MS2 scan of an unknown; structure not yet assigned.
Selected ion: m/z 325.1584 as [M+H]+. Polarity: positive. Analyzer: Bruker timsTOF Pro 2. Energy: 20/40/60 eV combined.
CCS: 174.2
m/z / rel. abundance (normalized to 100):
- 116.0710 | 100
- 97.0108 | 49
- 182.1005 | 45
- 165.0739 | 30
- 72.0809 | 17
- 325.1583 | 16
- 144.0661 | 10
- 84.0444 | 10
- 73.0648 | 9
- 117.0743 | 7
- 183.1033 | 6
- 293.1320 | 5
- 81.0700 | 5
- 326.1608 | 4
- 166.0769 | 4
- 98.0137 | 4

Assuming [M+H]+, subtracting the adduct gives 325.1584 - 1.0073 = 324.1511 Da for the neutral.
We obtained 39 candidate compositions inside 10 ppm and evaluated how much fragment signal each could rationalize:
C16H24N2O3S +1.1 ppm, 98%
C13H25FN2O4S -2.4 ppm, 88%
C10H25N6O2PS +4.3 ppm, 98%
C13H22F2N2O5 +4.5 ppm, 94%
C9H21FN8O2S +5.9 ppm, 94%
Rather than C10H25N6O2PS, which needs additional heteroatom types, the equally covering C16H24N2O3S is selected (+1.1 ppm, RDBE 6).
Consistent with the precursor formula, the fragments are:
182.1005 C10H16NS+, loss of C6H9NO3
165.0739 C10H13S+, loss of C6H12N2O3
144.0661 C6H10NO3+, loss of C10H15NS
116.0710 C5H10NO2+, loss of C11H15NOS
97.0108 C5H5S+, loss of C11H20N2O3
84.0444 C4H6NO+, loss of C12H19NO2S
72.0809 C4H10N+, loss of C12H15NO3S
These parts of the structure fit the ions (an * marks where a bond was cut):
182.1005 *NCC1(c2cccs2)CCCC1
165.0739 *CC1(c2cccs2)CCCC1
144.0661 *C(=O)C(C)(C)NC(=O)OC
116.0710 *C(C)(C)NC(=O)OC
Best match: methyl N-[1-methyl-1-({[1-(thiophen-2-yl)cyclopentyl]methyl}carbamoyl)ethyl]carbamate (C16H24N2O3S), SMILES COC(=O)NC(C)(C)C(=O)NCC1(c2cccs2)CCCC1
